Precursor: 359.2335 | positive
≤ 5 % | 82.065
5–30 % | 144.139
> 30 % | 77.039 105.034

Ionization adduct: [M+H]+
Monoisotopic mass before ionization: 358.2256
Formulas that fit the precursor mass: C21H30N2O3 (+1.6 ppm), C17H34F3O2P (+3.8 ppm), C10H30N8O6 (-7.3 ppm), C19H29F3N2O (+8.4 ppm), C17H26N8O (+9.1 ppm); 29 CHNOPSFCl formulas within 10 ppm
Provide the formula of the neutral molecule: C21H30N2O3
Note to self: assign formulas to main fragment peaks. 144.139 C8H18NO+, 105.034 C7H5O+, 77.039 C6H5+
Which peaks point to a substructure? 105.034 = benzoyl, 77.039 = phenyl
Groups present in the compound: amide, alcohol, benzene ring, piperidine
Inferred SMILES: O=C(c1ccccc1)N1CCC(C(=O)N2CCC(CCCO)CC2)CC1
Which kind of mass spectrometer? Bruker timsTOF Pro 2
Collision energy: 60 eV
CCS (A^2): 190.4
